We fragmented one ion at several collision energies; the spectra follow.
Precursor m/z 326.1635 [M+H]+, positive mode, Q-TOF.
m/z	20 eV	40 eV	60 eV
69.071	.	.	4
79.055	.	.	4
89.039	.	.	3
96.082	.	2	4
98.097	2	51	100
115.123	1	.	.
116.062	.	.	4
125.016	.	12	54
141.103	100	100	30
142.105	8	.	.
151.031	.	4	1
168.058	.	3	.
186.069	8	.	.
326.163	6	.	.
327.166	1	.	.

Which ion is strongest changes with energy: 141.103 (C7H13N2O+) at the low end, 98.097 (C6H12N+) at the high end.
Formula: C16H24ClN3O2
Enter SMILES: O=C(NCC(O)Cc1cccc(Cl)c1)NCC1CCNCC1
